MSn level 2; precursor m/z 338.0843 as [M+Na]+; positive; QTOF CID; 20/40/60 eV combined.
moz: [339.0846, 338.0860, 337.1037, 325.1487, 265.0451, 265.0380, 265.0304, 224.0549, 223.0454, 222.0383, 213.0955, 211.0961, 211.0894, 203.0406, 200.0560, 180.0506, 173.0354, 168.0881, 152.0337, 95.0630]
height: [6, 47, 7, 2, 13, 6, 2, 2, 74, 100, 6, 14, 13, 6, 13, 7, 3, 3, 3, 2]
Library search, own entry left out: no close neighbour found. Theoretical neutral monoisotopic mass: 315.0943. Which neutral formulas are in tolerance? C12H12F3N5O2 (+2.4 ppm), C7H13ClF3N9 (+5.2 ppm), C9H21N3O5S2 (+8.9 ppm); 45 CHNOPSFCl formulas within 10 ppm. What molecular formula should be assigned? C12H12F3N5O2. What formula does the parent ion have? C12H12F3N5NaO2+. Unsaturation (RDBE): 8. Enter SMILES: c1cccc(C(F)(F)F)c1-n1cc(NC(=O)NOCC)nn1.
